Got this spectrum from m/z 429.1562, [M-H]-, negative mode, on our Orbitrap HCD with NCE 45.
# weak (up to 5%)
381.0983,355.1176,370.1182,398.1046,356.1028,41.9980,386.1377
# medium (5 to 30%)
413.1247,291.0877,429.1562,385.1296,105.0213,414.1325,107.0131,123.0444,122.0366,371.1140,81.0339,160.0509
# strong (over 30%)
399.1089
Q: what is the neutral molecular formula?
C24H22N4O4
Detected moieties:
amide, methoxy, benzene ring, pyridine, pyrimidine
Propose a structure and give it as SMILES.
COc1ccc(C(=O)Nc2ccc(-n3c(C)nc4ncccc4c3=O)cc2C)cc1OC
